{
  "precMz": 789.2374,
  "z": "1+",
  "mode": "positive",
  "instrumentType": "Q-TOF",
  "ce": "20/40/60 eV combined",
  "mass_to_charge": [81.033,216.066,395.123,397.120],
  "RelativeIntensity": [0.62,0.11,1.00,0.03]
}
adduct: [2M+H]+
formula: C19H17F3N2O4
smiles: O=C(c1ccc(CN2C(=O)CCC2=O)cc1)N(Cc1ccco1)CC(F)(F)F
name: 4-[(2,5-dioxopyrrolidin-1-yl)methyl]-N-[(furan-2-yl)methyl]-N-(2,2,2-trifluoroethyl)benzamide
